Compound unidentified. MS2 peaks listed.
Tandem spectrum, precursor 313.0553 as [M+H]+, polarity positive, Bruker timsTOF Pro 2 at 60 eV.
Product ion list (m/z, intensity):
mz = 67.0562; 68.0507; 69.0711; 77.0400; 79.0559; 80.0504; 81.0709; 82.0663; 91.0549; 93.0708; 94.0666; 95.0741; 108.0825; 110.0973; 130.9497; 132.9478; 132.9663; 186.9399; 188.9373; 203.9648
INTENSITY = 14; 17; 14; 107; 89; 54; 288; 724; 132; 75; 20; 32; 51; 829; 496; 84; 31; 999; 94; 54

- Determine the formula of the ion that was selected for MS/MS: C13H18BrN2O2+
- Assign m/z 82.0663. C5H8N+
- what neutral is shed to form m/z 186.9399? C7H14N2
- Formula: C13H17BrN2O2
- SMILES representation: Cc1cc(C(=O)NC23CCCC2NCC3)oc1Br
